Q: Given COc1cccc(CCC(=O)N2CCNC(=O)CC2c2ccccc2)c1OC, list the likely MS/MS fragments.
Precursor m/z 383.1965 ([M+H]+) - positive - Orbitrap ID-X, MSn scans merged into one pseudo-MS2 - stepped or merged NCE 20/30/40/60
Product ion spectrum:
strong (>30%): 95.049 103.054 131.049 136.052 174.091 191.118 235.144
medium (5-30%): 65.038 84.068 86.060 91.054 135.044 151.075 173.107 193.086 236.128
